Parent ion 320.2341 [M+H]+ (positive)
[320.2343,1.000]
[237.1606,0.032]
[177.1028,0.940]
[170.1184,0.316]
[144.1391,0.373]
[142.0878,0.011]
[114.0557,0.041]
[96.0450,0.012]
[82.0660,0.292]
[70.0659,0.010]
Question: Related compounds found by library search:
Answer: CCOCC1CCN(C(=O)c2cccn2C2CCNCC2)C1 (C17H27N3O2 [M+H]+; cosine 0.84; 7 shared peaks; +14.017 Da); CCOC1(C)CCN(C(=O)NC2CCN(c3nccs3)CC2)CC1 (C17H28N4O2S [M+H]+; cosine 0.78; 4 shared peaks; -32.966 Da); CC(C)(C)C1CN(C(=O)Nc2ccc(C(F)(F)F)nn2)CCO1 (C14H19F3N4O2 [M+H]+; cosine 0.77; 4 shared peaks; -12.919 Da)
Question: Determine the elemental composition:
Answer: C18H29N3O2
Question: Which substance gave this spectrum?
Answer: 4-{2-[3-(2-methylpropoxy)pyrrolidine-1-carbonyl]-1H-pyrrol-1-yl}piperidine
Question: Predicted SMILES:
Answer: C(OC1CCN(C(=O)c2cccn2C2CCNCC2)C1)C(C)C
Question: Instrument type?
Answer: Bruker timsTOF Pro 2
Question: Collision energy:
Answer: 20 eV
Question: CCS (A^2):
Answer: 180.0
